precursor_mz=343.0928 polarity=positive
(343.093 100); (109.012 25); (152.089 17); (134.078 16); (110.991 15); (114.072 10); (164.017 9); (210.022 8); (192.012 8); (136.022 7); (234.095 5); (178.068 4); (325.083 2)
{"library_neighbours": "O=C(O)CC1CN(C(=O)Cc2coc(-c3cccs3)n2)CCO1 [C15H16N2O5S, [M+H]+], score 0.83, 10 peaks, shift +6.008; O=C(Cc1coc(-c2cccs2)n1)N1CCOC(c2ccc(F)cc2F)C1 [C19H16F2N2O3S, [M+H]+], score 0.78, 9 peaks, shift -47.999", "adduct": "[M+H]+", "formula": "C15H16F2N2O3S", "fragments": "152.089 C6H12F2NO+, 134.078 C6H10F2N+, 114.072 C6H9FN+", "smiles": "O=C(Cc1coc(-c2cccs2)n1)N1CCC(O)(C(F)F)CC1", "instrument": "Bruker timsTOF Pro 2", "collision_energy": "stepped 20/40/60 eV", "ccs": "177.5"}
